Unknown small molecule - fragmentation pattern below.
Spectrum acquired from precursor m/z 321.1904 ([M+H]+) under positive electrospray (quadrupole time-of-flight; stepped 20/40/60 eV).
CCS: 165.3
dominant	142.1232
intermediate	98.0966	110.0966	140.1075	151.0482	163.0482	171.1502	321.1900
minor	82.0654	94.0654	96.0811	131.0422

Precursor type [M+H]+; M(neutral) = 321.1904 - 1.0073 = 320.1831 Da.
Mass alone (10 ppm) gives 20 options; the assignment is C14H23F3N4O, error +2.3 ppm, RDBE 4.
Candidate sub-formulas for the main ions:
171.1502 C9H19N2O+, loss of C5H5F3N2
163.0482 C6H6F3N2+, loss of C8H18N2O
151.0482 C5H6F3N2+, loss of C9H18N2O
142.1232 C8H16NO+, loss of C6H8F3N3
140.1075 C8H14NO+, loss of C6H10F3N3
110.0966 C7H12N+, loss of C7H12F3N3O
98.0966 C6H12N+, loss of C8H12F3N3O
Conclusion: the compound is OCCN1CCC(CNCc2nccn2CC(F)(F)F)CC1, formula C14H23F3N4O.
